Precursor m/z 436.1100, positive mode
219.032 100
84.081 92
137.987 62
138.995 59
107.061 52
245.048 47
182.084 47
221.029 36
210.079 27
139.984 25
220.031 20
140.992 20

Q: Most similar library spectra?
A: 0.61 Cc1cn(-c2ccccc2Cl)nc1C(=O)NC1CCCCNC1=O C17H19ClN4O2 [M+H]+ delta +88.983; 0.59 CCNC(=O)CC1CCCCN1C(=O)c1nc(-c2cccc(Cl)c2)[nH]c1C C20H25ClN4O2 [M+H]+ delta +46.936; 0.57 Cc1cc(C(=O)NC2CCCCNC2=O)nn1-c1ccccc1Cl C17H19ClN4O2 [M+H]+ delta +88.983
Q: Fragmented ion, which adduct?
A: [M+H]+
Q: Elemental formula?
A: C20H22ClN3O4S
Q: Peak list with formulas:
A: 245.048 C13H10ClN2O+; 138.995 C7H4ClO+; 84.081 C5H10N+
Q: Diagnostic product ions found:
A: 84.081 = tetrahydropyridinium (piperidine type)
Q: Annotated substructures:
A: amide, sulfonamide, benzene ring, piperidine, aryl chloride
Q: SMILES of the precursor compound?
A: CC(=O)Nc1ccc(NC(=O)c2cc(S(=O)(=O)N3CCCCC3)ccc2Cl)cc1
Q: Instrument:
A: Bruker timsTOF Pro 2
Q: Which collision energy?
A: 60 eV
Q: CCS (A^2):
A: 198.2
